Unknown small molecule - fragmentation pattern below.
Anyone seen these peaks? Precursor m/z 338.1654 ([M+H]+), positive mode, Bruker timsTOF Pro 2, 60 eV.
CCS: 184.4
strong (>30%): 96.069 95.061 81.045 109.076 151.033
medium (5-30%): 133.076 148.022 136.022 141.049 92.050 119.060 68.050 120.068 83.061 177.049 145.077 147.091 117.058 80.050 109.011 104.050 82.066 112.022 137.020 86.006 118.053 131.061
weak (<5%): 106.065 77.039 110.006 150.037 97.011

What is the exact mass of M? 337.1572
Composition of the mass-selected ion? C15H24N5O2S+
Write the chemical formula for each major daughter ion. 151.033 C7H7N2S+; 141.049 C6H9N2S+; 133.076 C8H9N2+; 109.076 C6H9N2+; 96.069 C5H8N2+; 95.061 C5H7N2+; 92.050 C6H6N+; 81.045 C4H5N2+
Annotation, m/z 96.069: C5H8N2+
Determine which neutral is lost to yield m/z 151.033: C8H17N3O2
Composition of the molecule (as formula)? C15H23N5O2S
In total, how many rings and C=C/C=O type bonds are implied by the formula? 7
Substructures: sulfonamide; imidazole; pyrazole
Molecular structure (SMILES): N(CCc1cn(C)cn1)S(=O)(=O)c1cn(C)nc1C1CCCC1
